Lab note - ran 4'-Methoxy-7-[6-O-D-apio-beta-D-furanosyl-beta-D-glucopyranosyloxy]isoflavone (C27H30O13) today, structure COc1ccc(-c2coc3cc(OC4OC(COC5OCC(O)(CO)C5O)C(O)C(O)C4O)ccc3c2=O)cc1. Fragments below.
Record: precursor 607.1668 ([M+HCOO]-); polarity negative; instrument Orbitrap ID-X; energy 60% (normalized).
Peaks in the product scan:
big peaks [over 30%]: 252.0415 [C15H8O4-]	267.0649 [C16H11O4-]. small peaks [up to 5%]: 223.0390 [C14H7O3-]	251.0337 [C15H7O4-].
